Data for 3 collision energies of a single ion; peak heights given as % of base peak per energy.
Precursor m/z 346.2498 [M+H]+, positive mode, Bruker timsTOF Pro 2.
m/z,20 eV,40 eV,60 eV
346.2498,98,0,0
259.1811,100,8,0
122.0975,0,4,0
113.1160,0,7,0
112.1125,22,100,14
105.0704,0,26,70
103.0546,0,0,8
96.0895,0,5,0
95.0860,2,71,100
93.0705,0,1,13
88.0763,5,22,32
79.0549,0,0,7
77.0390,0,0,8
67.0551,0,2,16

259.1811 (C16H23N2O+) is most intense at low collision energy but is overtaken by 95.0860 (C7H11+) at high collision energy.
1. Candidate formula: C20H31N3O2
2. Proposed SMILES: O=C(NCCc1ccccc1)NCC1(N2CCOCC2)CCCCC1
